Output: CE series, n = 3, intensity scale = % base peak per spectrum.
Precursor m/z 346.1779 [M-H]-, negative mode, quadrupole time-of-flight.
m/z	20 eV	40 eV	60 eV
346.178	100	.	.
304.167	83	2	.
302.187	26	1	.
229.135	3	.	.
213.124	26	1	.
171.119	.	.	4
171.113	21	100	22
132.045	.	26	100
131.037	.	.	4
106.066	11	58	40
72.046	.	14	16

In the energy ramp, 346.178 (C18H24N3O4-) starts as the base peak and 132.045 (C8H6NO-) ends as it.
1. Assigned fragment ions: 304.167 C16H22N3O3-, 302.187 C17H24N3O2-, 213.124 C10H17N2O3-, 171.113 C8H15N2O2-, 132.045 C8H6NO-, 106.066 C7H8N-, 72.046 C3H6NO-
2. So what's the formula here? C18H25N3O4
3. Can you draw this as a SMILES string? CC(=O)N(CC(=O)O)C1CCCN(C(=O)Cc2ccc(C)nc2)CC1
4. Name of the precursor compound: 2-(N-{1-[2-(6-methylpyridin-3-yl)acetyl]azepan-4-yl}acetamido)acetic acid
